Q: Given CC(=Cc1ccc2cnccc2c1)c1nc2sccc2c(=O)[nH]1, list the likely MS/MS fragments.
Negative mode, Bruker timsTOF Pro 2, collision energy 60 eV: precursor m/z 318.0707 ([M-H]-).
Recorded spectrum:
74.003 10
165.013 8
166.067 18 C12H8N-
174.997 31 C8H3N2OS-
191.061 100
193.077 21
273.049 25
302.039 43 C17H8N3OS-
